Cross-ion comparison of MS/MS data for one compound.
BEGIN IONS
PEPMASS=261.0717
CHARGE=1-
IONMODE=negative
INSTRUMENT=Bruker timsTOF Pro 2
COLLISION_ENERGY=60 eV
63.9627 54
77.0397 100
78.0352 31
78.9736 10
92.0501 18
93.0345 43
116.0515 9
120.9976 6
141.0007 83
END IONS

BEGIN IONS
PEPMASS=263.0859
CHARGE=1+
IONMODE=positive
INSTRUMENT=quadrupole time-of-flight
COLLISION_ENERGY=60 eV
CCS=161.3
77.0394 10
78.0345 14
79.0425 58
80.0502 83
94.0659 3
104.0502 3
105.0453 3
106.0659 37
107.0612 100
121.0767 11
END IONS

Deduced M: 262.0790 from 261.0717 as [M-H]-, 262.0786 from 263.0859 as [M+H]+.
Formula: C13H14N2O2S
Fragments: from the [M-H]- precursor, 141.0007 C6H5O2S-; 92.0501 C6H6N-; 78.0352 C5H4N-; 77.0397 C6H5-; 63.9627 O2S-
Smiles: CC(NS(=O)(=O)c1ccccc1)c1cccnc1
Name: N-[1-(pyridin-3-yl)ethyl]benzenesulfonamide
